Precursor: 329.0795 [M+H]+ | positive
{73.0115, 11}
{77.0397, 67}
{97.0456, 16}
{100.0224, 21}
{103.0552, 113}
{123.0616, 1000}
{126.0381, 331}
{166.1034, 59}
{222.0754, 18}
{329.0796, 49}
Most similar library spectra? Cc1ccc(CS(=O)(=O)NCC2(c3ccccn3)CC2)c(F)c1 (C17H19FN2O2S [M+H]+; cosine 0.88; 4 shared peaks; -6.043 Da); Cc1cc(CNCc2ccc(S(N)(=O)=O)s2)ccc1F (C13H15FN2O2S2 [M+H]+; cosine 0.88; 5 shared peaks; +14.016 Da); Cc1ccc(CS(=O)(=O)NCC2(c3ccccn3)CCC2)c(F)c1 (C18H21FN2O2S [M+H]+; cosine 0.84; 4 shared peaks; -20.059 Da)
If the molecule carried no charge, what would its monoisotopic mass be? 328.0715
Which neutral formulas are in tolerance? C16H21ClOS2 (0.0 ppm), C14H17FN2O2S2 (+2.1 ppm), C9H18ClF4N2O2P (-2.5 ppm), C15H17ClO6 (+2.6 ppm), C8H18Cl2N8S (-9.1 ppm); 88 CHNOPSFCl formulas within 10 ppm
Molecular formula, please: C14H17FN2O2S2
Which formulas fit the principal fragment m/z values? 123.0616 C8H8F+
Elucidated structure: Cc1ccc(CS(=O)(=O)NC(C)c2nc(C)cs2)c(F)c1
Which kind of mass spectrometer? Bruker timsTOF Pro 2
Energy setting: 20/40/60 eV combined
Collision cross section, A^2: 169.6
